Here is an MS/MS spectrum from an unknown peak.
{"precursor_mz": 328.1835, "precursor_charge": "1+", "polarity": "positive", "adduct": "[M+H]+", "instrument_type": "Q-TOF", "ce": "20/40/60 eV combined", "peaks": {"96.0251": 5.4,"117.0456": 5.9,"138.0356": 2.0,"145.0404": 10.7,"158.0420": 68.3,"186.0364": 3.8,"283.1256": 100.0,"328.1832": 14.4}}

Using [M+H]+, the arithmetic 328.1835 - 1.0073 gives 327.1762 Da for M.
With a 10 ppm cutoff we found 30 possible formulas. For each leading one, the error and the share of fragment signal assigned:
C9H23F2N9S -0.9 ppm, 93%
C16H23F2N3O2 +1.2 ppm, 100%
C11H24ClF2N7 +3.8 ppm, 94%
C19H22FN3O +4.7 ppm, 100%
Equal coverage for C16H23F2N3O2 and C19H22FN3O in the MS/MS; the formula we report is C16H23F2N3O2 (+1.2 ppm, RDBE 6).
Fragment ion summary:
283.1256 C14H17F2N2O2+, loss of dimethylamine or ethylamine (C2H7N)
186.0364 C8H6F2NO2+, loss of C8H18N2
158.0420 C7H6F2NO+, loss of C9H18N2O
Assign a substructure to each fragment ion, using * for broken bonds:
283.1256 *CC1CCCCN1C(=O)c1cc(OCC(F)F)ccn1
186.0364 *C(=O)c1cc(OCC(F)F)ccn1
158.0420 *c1cc(OCC(F)F)ccn1
Compound: CN(C)CC1CCCCN1C(=O)c1cc(OCC(F)F)ccn1; Formula: C16H23F2N3O2
